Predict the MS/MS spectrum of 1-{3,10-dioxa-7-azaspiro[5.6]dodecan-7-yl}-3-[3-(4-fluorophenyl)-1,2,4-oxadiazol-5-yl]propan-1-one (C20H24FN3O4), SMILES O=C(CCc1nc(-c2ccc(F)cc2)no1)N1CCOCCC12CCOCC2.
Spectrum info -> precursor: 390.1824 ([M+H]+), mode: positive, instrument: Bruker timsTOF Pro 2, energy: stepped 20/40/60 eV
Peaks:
BEGIN PEAKS
77.0386 (Intensität 19) <C6H5+>
79.0542 (Intensität 14) <C6H7+>
81.0698 (Intensität 43) <C6H9+>
91.0542 (Intensität 17) <C7H7+>
93.0700 (Intensität 24) <C7H9+>
98.0601 (Intensität 24) <C5H8NO+>
126.0554 (Intensität 57) <C6H8NO2+>
137.0513 (Intensität 11) <C7H6FN2+>
144.0658 (Intensität 22)
148.0560 (Intensität 15)
191.0621 (Intensität 15) <C10H8FN2O+>
219.0564 (Intensität 13) <C11H8FN2O2+>
262.0990 (Intensität 72) <C13H13FN3O2+>
280.1093 (Intensität 100) <C13H15FN3O3+>
360.1720 (Intensität 7) <C19H23FN3O3+>
390.1815 (Intensität 9) <C20H25FN3O4+>
END PEAKS
